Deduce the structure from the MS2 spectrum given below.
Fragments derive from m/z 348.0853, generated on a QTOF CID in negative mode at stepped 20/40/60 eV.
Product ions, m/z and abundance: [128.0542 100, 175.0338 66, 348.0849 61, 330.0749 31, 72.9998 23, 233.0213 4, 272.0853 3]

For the [M-H]- case the neutral comes to 348.0853 + 1.0073 = 349.0926 Da.
10 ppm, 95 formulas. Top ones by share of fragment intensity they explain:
C11H22F2NO5PS +0.4 ppm, 100%
C11H14F3N7OS -2.0 ppm, 100%
C16H19N3O2S2 +2.0 ppm, 100%
Rather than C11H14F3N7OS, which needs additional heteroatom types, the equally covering C16H19N3O2S2 is selected (+2.0 ppm, RDBE 9).
How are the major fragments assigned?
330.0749 C16H16N3OS2-, loss of water (H2O)
272.0853 C14H14N3OS-, loss of C2H4OS
175.0338 C9H7N2S-, loss of C7H11NO2S
128.0542 C6H10NS-, loss of C10H8N2O2S
72.9998 C2H3NS-, loss of C14H15N2O2S
Suggested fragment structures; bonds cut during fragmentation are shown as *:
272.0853 *N(CC(*)(C)C)C(=O)Nc1cc(-c2ccccc2)ns1
175.0338 *Nc1cc(-c2ccccc2)ns1
Record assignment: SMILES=CC1(C)CN(C(=O)Nc2cc(-c3ccccc3)ns2)CCS1=O; formula=C16H19N3O2S2
